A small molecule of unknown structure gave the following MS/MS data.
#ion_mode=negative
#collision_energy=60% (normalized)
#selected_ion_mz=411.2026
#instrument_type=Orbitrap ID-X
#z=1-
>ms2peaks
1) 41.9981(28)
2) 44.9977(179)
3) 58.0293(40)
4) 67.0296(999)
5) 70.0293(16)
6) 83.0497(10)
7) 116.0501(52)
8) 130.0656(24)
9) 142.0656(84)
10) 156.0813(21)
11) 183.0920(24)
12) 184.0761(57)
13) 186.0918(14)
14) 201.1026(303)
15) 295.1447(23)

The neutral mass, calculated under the [M+HCOO]- assumption, is 411.2026 - 44.9982 = 366.2044 Da.
Elemental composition C21H26N4O2 (-3.2 ppm, RDBE 11), picked from 22 formulas within 5 ppm.
Fragment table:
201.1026 C12H13N2O-, loss of C10H14N2O3
184.0761 C12H10NO-, loss of C10H17N3O3
142.0656 C10H8N-, loss of C12H19N3O4
116.0501 C8H6N-, loss of C14H21N3O4
67.0296 C3H3N2-, loss of C19H24N2O4
Portions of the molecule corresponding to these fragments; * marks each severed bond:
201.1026 *NC(=O)CCCc1c[nH]c2ccccc12
184.0761 *C(=O)CCCc1c[nH]c2ccccc12
142.0656 *CCc1c[nH]c2ccccc12
116.0501 *c1c[nH]c2ccccc12
Final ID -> O=C(CCCc1c[nH]c2ccccc12)NC1CC(Cn2ccnc2)CC1O | C21H26N4O2
